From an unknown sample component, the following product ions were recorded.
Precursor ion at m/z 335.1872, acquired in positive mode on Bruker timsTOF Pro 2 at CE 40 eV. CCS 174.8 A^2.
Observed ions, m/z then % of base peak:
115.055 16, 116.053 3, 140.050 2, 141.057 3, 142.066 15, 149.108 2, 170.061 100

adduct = [M+H]+
formula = C20H22N4O
name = 1-{4-[3-(1-methyl-1H-pyrazol-5-yl)piperidine-1-carbonyl]phenyl}cyclopropane-1-carbonitrile
smiles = Cn1nccc1C1CCCN(C(=O)c2ccc(C3(C#N)CC3)cc2)C1
